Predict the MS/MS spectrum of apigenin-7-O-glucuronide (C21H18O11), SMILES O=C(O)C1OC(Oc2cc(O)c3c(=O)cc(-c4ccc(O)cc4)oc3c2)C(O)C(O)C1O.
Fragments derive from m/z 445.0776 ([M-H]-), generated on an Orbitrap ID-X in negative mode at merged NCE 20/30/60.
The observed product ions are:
strong (>30%): 113.024 269.044
medium (5-30%): 59.014 71.014 85.029 95.014 99.009 117.034 175.025
weak (<5%): 57.034 63.024 75.008 87.008 103.004 107.014 149.024 151.003 159.045 225.055 445.075
